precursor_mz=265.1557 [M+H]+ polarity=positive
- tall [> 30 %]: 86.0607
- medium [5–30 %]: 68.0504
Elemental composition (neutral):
C14H20N2O3
Assigned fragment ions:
86.0607 C4H8NO+, 68.0504 C4H6N+
Q: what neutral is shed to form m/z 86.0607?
C10H13NO2
Substructures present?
amide, alcohol, secondary amine, benzene ring, pyrrolidine
Output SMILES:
N1CC(O)CC1C(=O)NCCOc1ccc(C)cc1
Known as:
4-hydroxy-N-[2-(4-methylphenoxy)ethyl]pyrrolidine-2-carboxamide
Instrument:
Bruker timsTOF Pro 2
Energy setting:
40 eV
